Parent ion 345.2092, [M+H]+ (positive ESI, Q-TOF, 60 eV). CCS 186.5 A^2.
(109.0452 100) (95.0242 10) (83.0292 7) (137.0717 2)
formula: C19H25FN4O
smiles: CC(C)n1ccc(C(=O)NC2CCN(Cc3ccccc3F)CC2)n1
